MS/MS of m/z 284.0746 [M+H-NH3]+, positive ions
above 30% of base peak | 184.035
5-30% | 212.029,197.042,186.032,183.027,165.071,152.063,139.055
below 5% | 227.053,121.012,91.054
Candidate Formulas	C16H16N2O2S (+2.1 ppm), C14H18FO4P (+4.0 ppm), C15H21ClO2S (-4.0 ppm), C18H14F2O2 (-7.7 ppm), C11H14F2N6S (-10.0 ppm); 48 CHNOPSFCl formulas within 10 ppm
Formula	C16H16N2O2S
Smiles	c1(Sc2ccccc2)cc(C)ccc1C(=O)NCC(N)=O
Name	2-{[4-methyl-2-(phenylsulfanyl)phenyl]formamido}acetamide
Instrument	Bruker timsTOF Pro 2
Collision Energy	60 eV
Ccs	162.3
